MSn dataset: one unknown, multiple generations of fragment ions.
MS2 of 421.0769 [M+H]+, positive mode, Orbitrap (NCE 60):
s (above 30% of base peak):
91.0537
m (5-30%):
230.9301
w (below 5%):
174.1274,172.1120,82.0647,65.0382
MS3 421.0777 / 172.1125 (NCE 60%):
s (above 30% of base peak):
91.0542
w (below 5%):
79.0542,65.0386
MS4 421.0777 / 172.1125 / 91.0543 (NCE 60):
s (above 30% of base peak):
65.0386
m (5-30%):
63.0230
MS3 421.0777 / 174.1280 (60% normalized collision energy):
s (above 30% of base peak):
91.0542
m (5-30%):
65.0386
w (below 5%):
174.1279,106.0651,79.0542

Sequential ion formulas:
C19H22IN2O+, minus C7H8INO gives C12H14N+, minus C5H7N gives C7H7+
C19H22IN2O+, minus C7H6INO gives C12H16N+
Neutral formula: C19H21IN2O. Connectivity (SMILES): O=C(NC1CCN(Cc2ccccc2)CC1)c1ccc(I)cc1. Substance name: 4-IBP.
